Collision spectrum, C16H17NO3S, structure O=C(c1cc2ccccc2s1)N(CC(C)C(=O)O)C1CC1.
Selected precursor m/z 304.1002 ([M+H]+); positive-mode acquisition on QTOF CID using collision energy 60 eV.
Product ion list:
>30%: [89.039	133.011 [C8H5S+]	161.007 [C9H5OS+]]
